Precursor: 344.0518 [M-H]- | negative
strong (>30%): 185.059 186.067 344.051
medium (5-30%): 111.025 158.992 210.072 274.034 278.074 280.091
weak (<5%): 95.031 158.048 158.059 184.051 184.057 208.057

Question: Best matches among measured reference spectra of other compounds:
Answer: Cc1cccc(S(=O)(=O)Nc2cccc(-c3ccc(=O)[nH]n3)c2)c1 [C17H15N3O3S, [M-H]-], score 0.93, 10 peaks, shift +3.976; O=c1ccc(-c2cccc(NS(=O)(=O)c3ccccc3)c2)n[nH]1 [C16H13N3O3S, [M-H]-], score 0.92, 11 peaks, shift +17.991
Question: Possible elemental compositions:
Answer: C16H12FN3O3S (+2.1 ppm), C12H11F3N5O2P (-3.4 ppm), C10H14ClF6NO3 (+7.1 ppm), C15H20ClNO2S2 (-9.6 ppm); 108 CHNOPSFCl formulas within 10 ppm
Question: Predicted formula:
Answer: C16H12FN3O3S
Question: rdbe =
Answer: 12
Question: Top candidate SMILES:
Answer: Fc1ccc(S(=O)(=O)Nc2cccc(-c3ccc(=O)[nH]n3)c2)cc1
Question: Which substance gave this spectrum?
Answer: 4-fluoro-N-[3-(6-oxo-1,6-dihydropyridazin-3-yl)phenyl]benzene-1-sulfonamide
Question: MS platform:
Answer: Bruker timsTOF Pro 2
Question: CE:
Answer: 40 eV
Question: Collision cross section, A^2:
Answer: 177.9
